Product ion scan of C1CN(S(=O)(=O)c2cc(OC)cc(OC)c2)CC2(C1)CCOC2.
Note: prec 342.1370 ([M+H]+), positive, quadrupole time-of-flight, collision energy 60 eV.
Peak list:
137.0609 ... 10 C8H9O2+
122.0371 ... 100 C7H6O2+
112.0767 ... 9 C6H10NO+
110.0974 ... 8 C7H12N+
107.0501 ... 7 C7H7O+
107.0134 ... 43
98.0971 ... 14 C6H12N+
96.0817 ... 17 C6H10N+
96.0578 ... 6 C6H8O+
94.0422 ... 12 C6H6O+
92.0264 ... 15 C6H4O+
91.0551 ... 6 C7H7+
82.0669 ... 8 C5H8N+
79.0555 ... 11 C6H7+
79.0186 ... 16 C5H3O+
77.0398 ... 34 C6H5+
Collision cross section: 175.7
